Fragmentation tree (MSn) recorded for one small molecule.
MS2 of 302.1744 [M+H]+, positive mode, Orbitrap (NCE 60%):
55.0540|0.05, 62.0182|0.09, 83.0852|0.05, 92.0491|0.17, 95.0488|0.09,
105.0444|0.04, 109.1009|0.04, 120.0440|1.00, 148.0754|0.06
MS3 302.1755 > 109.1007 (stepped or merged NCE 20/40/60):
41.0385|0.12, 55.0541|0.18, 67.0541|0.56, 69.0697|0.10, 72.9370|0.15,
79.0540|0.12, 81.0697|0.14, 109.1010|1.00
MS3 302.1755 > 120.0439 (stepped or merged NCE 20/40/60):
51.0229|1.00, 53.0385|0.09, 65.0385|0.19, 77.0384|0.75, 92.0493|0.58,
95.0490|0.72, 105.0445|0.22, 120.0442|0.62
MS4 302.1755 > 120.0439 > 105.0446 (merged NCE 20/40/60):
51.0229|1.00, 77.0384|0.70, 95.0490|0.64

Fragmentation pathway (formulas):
C18H24NO3+ -(C10H11NO3)-> C8H13+
C18H24NO3+ -(C11H18O2)-> C7H6NO+
Neutral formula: C18H23NO3
Assigned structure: CCN(C(=O)C12CCC(C)(C(=O)O1)C2(C)C)c1ccccc1
